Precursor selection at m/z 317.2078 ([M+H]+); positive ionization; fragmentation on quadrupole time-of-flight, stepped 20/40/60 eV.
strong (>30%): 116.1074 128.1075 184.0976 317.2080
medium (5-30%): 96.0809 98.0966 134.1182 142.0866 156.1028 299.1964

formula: C15H28N2O5
rdbe: 3
groups: amide, lactam, alcohol, methoxy
smiles: COC1CCCCN(CC(=O)N(C)CC(C)(CO)CO)C1=O
